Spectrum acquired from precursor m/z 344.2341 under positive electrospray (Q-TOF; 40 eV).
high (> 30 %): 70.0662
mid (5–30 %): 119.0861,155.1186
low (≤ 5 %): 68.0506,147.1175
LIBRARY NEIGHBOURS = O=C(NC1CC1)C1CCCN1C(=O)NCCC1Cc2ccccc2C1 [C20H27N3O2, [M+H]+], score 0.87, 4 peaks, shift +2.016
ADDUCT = [M+H]+
CANDIDATE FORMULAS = C17H30FN3O3 (-0.9 ppm), C20H29N3O2 (+2.5 ppm), C10H30FN9OS (-2.9 ppm), C17H33ClF3N (+4.3 ppm), C17H30F5N (-8.8 ppm); 20 CHNOPSFCl formulas within 10 ppm
FORMULA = C20H29N3O2
FRAGMENTS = 155.1186 C8H15N2O+, 119.0861 C9H11+, 70.0662 C4H8N+
SMILES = Cc1ccc(CC(C)NC(=O)N2CCCC2C(=O)NC2CC2)c(C)c1
